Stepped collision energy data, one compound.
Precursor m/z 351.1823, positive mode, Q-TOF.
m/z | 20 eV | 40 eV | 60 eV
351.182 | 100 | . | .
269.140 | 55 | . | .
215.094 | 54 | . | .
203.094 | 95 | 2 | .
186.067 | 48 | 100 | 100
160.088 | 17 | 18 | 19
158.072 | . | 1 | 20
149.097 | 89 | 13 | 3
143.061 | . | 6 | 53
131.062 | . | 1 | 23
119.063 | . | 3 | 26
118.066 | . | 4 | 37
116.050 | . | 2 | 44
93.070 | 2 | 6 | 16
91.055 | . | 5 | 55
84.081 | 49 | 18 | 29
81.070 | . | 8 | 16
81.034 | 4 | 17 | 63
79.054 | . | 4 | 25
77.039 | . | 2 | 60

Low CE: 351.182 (C20H23N4O2+) most intense. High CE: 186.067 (C10H8N3O+) most intense.
Which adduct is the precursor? [M+H]+. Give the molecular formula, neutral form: C20H22N4O2. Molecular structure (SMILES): CC1CCN(C(=O)Nc2ccn(-c3ccccc3)n2)C(c2ccco2)C1.
